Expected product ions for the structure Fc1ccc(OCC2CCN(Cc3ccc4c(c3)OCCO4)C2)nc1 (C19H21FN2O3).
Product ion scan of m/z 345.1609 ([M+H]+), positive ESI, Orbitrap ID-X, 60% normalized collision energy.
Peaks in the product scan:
{"peak_list": [[77.038, 2, "C6H5+"], [91.054, 3, "C7H7+"], [93.069, 3, "C7H9+"], [121.064, 9, "C8H9O+"], [123.044, 6, "C7H7O2+"], [149.059, 100, "C9H9O2+"]]}
